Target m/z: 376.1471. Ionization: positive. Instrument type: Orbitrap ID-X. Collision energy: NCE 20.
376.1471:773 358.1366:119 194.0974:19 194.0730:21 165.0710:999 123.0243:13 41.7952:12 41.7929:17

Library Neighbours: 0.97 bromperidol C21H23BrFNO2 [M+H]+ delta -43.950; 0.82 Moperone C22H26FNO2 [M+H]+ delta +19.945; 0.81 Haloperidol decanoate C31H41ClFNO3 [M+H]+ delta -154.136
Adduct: [M+H]+
Candidate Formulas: C20H23FNO3P (-0.4 ppm), C21H23ClFNO2 (-0.8 ppm), C13H29NO7S2 (+3.4 ppm), C11H18FN9O5 (-4.5 ppm); 48 CHNOPSFCl formulas within 5 ppm
Formula: C21H23ClFNO2
Class: Organic oxygen compounds > Organooxygen compounds > Carbonyl compounds
Smiles: O=C(CCCN1CCC(O)(c2ccc(Cl)cc2)CC1)c1ccc(F)cc1
Name: haloperidol
